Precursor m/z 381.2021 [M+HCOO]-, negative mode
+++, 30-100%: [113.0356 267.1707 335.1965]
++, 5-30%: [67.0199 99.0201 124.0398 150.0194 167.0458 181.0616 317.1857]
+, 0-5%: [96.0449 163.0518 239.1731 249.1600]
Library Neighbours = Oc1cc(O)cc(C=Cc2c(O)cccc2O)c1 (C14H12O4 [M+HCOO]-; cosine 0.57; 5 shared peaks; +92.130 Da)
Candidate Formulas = C11H25FN8O3 (+1.6 ppm), C18H31ClF2O (+2.2 ppm), C18H28N2O4 (-3.0 ppm), C16H27F3N2O2 (+4.3 ppm), C15H29FN2O5 (-6.4 ppm); 24 CHNOPSFCl formulas within 10 ppm
Formula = C18H28N2O4
Precursor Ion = C19H29N2O6-
Smiles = CC(C)(C)C1CCC(O)(CNC(=O)CNC(=O)c2ccoc2)CC1
Instrument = Bruker timsTOF Pro 2
Collision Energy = 40 eV
Ccs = 193.5
